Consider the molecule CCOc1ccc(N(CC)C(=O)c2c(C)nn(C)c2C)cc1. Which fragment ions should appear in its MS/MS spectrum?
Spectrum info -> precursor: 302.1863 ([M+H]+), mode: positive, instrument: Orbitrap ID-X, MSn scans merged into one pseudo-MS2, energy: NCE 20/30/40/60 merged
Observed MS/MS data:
strong (>30%): 65.0385 [C5H5+] 81.0334 108.0443 [C6H6NO+] 136.0392 136.0756 [C8H10NO+] 137.0708 [C7H9N2O+] 164.0706 [C9H10NO2+] 164.1070 [C10H14NO+] 302.1863 [C17H24N3O2+]
medium (5-30%): 53.0385 56.0494 [C3H6N+] 94.0412 [C6H6O+] 135.0314 192.1018 [C11H14NO2+]
